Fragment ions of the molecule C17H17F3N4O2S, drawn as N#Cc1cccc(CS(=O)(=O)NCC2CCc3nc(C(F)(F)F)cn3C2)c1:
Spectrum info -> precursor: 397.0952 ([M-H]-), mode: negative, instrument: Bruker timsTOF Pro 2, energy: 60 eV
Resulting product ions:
STRONG: 91.9812 [CH2NO2S-] / 148.0253 / 189.0647 [C8H8F3N2-] / 212.0444. MEDIUM: 63.9621 [O2S-] / 96.9994 / 129.0452 / 161.0337 [C6H4F3N2-] / 187.0502 / 199.0398 / 214.0619 / 217.0589.
